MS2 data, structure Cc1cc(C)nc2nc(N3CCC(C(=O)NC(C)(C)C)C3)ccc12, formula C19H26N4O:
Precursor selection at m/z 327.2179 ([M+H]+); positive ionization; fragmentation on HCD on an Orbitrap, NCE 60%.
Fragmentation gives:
mass, norm. int.
57.070, 4
157.076, 3
174.103, 5
175.087, 11
186.103, 12
209.108, 10
211.111, 4
226.134, 21
236.118, 16
253.145, 8
254.129, 100
271.155, 18
